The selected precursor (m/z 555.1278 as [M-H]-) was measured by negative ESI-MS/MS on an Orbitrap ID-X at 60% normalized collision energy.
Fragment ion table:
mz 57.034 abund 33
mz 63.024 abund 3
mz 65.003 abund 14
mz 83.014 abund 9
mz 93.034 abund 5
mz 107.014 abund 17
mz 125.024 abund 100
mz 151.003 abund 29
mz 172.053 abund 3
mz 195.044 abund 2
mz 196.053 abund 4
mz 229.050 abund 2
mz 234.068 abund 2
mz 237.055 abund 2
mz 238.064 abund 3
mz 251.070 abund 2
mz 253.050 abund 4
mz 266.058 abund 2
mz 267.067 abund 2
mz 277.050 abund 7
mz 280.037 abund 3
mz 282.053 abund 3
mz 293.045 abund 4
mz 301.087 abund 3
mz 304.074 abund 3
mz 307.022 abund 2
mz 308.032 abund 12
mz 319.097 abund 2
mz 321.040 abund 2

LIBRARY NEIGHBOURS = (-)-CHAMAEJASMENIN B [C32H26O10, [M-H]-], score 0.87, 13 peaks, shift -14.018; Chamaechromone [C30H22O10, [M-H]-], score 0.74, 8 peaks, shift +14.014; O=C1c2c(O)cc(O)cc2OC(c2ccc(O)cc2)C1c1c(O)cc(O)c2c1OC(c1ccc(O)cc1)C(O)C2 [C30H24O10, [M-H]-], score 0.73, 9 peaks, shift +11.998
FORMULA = C31H24O10
CLASS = Phenylpropanoids and polyketides > Flavonoids > Biflavonoids and polyflavonoids
NP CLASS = Shikimates and Phenylpropanoids / Flavonoids / Flavanones
NAME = Sikokianin C
SMILES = COc1ccc(C2Oc3cc(O)cc(O)c3C(=O)C2C2C(=O)c3c(O)cc(O)cc3OC2c2ccc(O)cc2)cc1
MAIN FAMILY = Thymelaeaceae
